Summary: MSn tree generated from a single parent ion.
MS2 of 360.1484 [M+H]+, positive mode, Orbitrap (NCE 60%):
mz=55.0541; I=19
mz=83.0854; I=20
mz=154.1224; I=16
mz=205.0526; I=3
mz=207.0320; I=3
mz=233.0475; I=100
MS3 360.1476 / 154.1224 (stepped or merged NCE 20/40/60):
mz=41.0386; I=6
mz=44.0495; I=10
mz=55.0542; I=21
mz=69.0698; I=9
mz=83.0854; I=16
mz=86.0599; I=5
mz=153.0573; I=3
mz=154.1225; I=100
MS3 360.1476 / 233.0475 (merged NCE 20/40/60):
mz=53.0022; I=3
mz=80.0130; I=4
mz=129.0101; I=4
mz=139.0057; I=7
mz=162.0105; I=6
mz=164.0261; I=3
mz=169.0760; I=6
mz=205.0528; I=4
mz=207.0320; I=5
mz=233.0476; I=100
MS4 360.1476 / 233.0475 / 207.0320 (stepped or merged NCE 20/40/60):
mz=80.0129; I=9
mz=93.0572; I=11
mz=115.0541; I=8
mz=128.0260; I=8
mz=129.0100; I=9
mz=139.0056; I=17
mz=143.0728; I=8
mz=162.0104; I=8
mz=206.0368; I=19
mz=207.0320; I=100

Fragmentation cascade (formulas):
C19H23ClN3O2+, minus C10H7ClN2O gives C9H16NO+
C19H23ClN3O2+, minus C7H13NO gives C12H10ClN2O+, minus C2H2 gives C10H8ClN2O+
{"formula": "C19H22ClN3O2", "smiles": "O=C(CC1CCCC1)NCCn1nc(-c2ccc(Cl)cc2)ccc1=O"}
